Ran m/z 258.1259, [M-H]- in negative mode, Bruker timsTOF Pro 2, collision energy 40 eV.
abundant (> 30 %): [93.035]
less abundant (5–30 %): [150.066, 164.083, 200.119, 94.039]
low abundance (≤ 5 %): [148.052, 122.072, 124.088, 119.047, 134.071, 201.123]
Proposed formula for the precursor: C14H16N3O2-
Can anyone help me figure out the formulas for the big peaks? 164.083 C8H10N3O-; 150.066 C7H8N3O-; 93.035 C6H5O-
Give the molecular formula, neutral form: C14H17N3O2
Q: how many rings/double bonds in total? 8
Notes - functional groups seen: amide, benzene ring, pyrazole
Predicted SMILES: CC(C)c1c[nH]nc1NC(=O)COc1ccccc1
